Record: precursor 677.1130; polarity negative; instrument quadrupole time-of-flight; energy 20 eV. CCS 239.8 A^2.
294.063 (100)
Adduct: [2M-H]-
Formula: C15H17NO4S2
Precursor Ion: C30H33N2O8S4-
Groups: carboxylic acid, sulfonamide, benzene ring, thiophene
Smiles: CC(C)(C(=O)O)c1ccc(S(=O)(=O)NCc2cccs2)cc1
